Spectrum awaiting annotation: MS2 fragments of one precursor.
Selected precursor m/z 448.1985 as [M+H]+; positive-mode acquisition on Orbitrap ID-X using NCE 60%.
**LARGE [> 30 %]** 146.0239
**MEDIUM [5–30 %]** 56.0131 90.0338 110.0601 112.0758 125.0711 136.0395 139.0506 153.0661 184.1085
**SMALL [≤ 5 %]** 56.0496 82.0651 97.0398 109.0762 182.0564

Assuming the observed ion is [M+H]+, M is 448.1985 - 1.0073 = 447.1912 Da.
Mass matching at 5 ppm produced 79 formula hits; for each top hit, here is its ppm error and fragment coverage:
C17H31ClN7O3P -0.5 ppm, 100%
C16H27ClFN9O3 +0.6 ppm, 100%
C24H25N5O4 +1.3 ppm, 100%
C21H26FN5O5 -1.3 ppm, 100%
C22H30N3O5P -2.4 ppm, 100%
Parsimony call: C24H25N5O4 (+1.3 ppm, RDBE 15) beats C21H26FN5O5, which covers the fragments equally but needs more heteroatom kinds.
Fragments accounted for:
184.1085 C8H14N3O2+, loss of C16H12N2O2
153.0661 C7H9N2O2+, loss of C17H17N3O2
146.0239 C8H4NO2+, loss of C16H22N4O2
136.0395 C7H6NO2+, loss of C17H20N4O2
110.0601 C6H8NO+, loss of C18H18N4O3
We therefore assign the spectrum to CN1C(=O)NC2(CCN(C(=O)Nc3cccc(C(=O)N4CCc5ccccc54)c3)CC2)C1=O, a compound of formula C24H25N5O4.
